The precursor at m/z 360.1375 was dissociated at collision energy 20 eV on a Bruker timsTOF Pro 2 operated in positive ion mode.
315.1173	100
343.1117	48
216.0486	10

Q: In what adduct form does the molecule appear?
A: [M+H]+
Q: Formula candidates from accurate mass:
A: C16H23F2N3S2 (+0.2 ppm), C18H21N3O3S (-0.4 ppm), C10H20ClF2N7O3 (+5.0 ppm); 79 CHNOPSFCl formulas within 10 ppm
Q: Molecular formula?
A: C18H21N3O3S
Q: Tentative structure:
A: Cc1ccc(Cc2nc(C(=O)N3CCOC(C)C3C(N)=O)cs2)cc1
Q: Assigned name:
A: (2R,3S)-2-methyl-4-{2-[(4-methylphenyl)methyl]-1,3-thiazole-4-carbonyl}morpholine-3-carboxamide
